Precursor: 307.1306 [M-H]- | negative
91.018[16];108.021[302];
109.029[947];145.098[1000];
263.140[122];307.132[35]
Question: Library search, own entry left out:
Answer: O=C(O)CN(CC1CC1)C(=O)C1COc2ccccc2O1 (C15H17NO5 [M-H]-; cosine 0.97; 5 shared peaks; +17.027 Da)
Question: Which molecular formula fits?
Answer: C15H20N2O5
Question: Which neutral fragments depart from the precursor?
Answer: CO2 (carbon dioxide) to 263.140
Question: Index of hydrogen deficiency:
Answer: 7
Question: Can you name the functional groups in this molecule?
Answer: carboxylic acid, amide, tertiary amine, benzene ring
Question: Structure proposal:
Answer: c12ccccc1OC(C(=O)N(CCN(C)C)CC(=O)O)CO2
Question: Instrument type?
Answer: Bruker timsTOF Pro 2
Question: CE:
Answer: stepped 20/40/60 eV
Question: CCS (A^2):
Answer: 188.9
